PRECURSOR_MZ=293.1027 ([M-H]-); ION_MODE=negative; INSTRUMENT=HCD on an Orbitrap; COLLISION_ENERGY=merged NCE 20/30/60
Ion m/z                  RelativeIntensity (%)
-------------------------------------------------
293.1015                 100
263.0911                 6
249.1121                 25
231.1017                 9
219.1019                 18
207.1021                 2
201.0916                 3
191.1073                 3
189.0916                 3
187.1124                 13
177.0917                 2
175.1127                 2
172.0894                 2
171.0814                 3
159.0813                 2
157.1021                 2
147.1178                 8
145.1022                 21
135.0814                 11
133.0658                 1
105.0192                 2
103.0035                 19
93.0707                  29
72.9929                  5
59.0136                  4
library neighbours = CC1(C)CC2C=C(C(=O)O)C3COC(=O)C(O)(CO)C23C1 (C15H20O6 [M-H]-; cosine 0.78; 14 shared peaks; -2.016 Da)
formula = C15H18O6
fragments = 249.1121 C14H17O4-; 219.1019 C13H15O3-; 145.1022 C11H13-; 103.0035 C3H3O4-; 93.0707 C7H9-
neutral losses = CO2 (carbon dioxide) to 249.1121
diagnostic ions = 59.0136 = acetate or sugar cross-ring ion
rdbe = 7
smiles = CC1=CC23C(COC(=O)C2(O)CO)C(C(=O)O)=CC3C1C
name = Pentalenolactone O
